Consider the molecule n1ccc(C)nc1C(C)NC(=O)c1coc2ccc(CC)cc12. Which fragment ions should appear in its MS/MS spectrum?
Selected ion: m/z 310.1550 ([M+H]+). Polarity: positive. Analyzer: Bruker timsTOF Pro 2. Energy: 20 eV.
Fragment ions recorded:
121.077;0.19 <C7H9N2+>
173.061;1.00 <C11H9O2+>
292.145;0.11 <C18H18N3O+>
310.155;0.52 <C18H20N3O2+>
